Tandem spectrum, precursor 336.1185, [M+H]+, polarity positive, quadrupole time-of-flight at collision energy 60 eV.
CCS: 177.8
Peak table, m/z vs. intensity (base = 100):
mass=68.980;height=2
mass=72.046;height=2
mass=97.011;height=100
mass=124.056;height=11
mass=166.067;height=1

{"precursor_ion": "C16H19FN3O2S+", "fragments": "124.056 C7H7FN+", "formula": "C16H18FN3O2S", "rdbe": "9", "groups": "amide; aniline nitrogen; benzene ring; thiophene; aryl fluoride", "smiles": "NC(=O)CCN(CC(=O)NCc1cccs1)c1ccc(F)cc1", "name": "3-[(4-fluorophenyl)({[(thiophen-2-yl)methyl]carbamoyl}methyl)amino]propanamide"}
